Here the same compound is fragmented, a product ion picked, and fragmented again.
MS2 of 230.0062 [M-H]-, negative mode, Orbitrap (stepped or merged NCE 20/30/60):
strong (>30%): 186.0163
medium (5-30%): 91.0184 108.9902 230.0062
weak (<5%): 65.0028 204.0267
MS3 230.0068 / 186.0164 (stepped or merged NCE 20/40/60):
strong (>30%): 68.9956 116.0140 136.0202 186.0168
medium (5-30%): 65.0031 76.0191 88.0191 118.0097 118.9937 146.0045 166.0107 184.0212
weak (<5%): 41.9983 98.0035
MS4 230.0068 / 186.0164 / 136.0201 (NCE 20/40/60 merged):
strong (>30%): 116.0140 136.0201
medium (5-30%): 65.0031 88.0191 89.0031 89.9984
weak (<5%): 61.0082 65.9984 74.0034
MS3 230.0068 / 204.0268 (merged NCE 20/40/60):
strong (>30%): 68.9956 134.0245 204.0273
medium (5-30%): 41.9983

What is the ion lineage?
C9H3F3NO3-, minus CO2 gives C8H3F3NO-, minus CF2 gives C7H3FNO-
formula: C9H4F3NO3
name: 2-(Trifluoromethyl)-1,3-benzoxazole-6-carboxylic acid
smiles: O=C(O)c1ccc2nc(C(F)(F)F)oc2c1
